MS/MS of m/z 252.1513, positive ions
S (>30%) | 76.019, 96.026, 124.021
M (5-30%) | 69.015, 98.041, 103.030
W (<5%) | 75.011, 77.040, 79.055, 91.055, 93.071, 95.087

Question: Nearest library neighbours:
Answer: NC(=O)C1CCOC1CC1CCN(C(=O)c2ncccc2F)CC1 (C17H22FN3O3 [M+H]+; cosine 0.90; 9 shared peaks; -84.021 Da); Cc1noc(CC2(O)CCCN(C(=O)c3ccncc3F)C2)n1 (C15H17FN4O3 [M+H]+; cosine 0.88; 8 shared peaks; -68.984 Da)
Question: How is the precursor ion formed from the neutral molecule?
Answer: [M+H]+
Question: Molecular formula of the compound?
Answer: C13H18FN3O
Question: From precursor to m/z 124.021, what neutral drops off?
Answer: C7H16N2
Question: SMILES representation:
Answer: NCC(NC(=O)c1ccncc1F)C1CCCC1
Question: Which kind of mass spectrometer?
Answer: Bruker timsTOF Pro 2
Question: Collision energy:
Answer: 60 eV
Question: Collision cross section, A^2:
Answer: 161.7
